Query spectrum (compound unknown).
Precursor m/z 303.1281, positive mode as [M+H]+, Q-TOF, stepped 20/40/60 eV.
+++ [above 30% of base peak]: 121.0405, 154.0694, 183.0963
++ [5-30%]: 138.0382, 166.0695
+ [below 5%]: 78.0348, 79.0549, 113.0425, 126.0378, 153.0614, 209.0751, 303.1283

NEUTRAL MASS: 302.1201
PRECURSOR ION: C15H19N4OS+
FRAGMENTS: 183.0963 C9H15N2S+, 154.0694 C8H12NS+, 121.0405 C6H5N2O+
FORMULA: C15H18N4OS
RDBE: 9
GROUPS: urea; pyridine; thiazole
SMILES: O=C(NCCc1nc2c(s1)CCCC2)Nc1cccnc1
NAME: 1-(pyridin-3-yl)-3-[2-(4,5,6,7-tetrahydro-1,3-benzothiazol-2-yl)ethyl]urea
